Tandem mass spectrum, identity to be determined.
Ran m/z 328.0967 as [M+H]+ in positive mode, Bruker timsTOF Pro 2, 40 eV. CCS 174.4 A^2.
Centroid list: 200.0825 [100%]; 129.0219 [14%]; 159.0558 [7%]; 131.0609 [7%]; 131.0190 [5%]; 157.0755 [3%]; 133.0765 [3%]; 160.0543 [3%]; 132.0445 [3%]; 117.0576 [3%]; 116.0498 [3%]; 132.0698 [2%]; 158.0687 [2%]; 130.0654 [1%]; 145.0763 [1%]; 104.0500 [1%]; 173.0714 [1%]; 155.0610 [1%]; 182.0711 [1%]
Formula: C16H14ClN5O
Groups: amide, benzene ring, pyrazole, pyrimidine, aryl chloride
Smiles: Cc1cc(NC(=O)c2nc(C)ncc2Cl)n(-c2ccccc2)n1
